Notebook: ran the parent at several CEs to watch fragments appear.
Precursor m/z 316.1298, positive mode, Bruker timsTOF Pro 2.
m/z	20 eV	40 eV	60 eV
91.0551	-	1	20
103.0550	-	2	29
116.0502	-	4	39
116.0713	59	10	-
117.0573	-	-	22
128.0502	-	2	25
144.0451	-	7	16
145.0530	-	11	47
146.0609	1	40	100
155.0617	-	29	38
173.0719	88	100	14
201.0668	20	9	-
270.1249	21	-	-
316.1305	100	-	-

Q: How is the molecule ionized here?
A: [M+H]+
Q: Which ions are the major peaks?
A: 270.1249 C15H16N3O2+; 201.0668 C11H9N2O2+; 173.0719 C10H9N2O+; 155.0617 C10H7N2+; 144.0451 C9H6NO+; 116.0713 C5H10NO2+
Q: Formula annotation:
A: C16H17N3O4
Q: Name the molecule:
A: (2R)-1-[2-(3-methyl-4-oxo-3,4-dihydrophthalazin-1-yl)acetyl]pyrrolidine-2-carboxylic acid
Q: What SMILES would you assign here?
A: Cn1nc(CC(=O)N2CCCC2C(=O)O)c2ccccc2c1=O
